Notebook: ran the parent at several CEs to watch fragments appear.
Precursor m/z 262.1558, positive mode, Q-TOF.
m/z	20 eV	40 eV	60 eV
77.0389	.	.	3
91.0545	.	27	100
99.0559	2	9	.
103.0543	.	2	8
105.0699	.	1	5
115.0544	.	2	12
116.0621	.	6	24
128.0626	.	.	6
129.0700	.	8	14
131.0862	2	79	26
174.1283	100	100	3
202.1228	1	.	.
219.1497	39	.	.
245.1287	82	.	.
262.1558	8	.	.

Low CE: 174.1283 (C12H16N+) most intense. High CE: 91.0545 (C7H7+) most intense.
In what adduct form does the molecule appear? [M+H]+
Which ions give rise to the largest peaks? 245.1287 C14H17N2O2+; 219.1497 C13H19N2O+; 174.1283 C12H16N+; 131.0862 C10H11+; 129.0700 C10H9+; 116.0621 C9H8+; 115.0544 C9H7+; 91.0545 C7H7+
State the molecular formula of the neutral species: C14H19N3O2
Structure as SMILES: CC(C(=O)NC(N)=O)N1CCC(c2ccccc2)C1
